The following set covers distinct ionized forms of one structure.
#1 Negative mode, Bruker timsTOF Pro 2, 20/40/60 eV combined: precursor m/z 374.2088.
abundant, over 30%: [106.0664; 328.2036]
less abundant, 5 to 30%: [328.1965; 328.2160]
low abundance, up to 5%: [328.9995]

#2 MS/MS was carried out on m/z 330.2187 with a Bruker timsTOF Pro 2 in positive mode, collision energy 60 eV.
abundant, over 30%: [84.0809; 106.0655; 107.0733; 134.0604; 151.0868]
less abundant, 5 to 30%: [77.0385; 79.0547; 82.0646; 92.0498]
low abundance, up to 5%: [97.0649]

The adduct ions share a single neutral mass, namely 329.2106 from 374.2088 as [M+HCOO]-; 329.2114 from 330.2187 as [M+H]+.
Chemical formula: C19H27N3O2
Annotate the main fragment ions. from the [M+HCOO]- precursor, 328.2036 C19H26N3O2-, 106.0664 C7H8N-
Deduced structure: CCC1CC1C(=O)N1CCC(NC(=O)Cc2cncc(C)c2)CC1
